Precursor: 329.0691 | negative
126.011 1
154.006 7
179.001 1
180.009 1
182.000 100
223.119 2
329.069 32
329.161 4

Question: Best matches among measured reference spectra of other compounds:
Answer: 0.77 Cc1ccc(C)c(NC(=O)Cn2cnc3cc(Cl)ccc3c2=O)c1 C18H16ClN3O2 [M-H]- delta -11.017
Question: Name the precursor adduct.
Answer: [M-H]-
Question: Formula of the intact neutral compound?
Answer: C17H15ClN2O3
Question: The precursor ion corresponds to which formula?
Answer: C17H14ClN2O3-
Question: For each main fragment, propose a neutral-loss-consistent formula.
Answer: 154.006 C7H5ClNO-
Question: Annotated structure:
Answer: CC(NC(=O)Cn1c(=O)oc2ccc(Cl)cc21)c1ccccc1
Question: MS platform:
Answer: Orbitrap ID-X
Question: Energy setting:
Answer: 20% (normalized)
